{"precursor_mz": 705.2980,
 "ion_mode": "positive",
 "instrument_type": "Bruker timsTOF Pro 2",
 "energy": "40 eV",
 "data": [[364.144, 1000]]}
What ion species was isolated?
[2M+Na]+
Which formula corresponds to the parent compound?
C19H20FN3O2
Fragment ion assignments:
364.144 C19H20FN3NaO2+
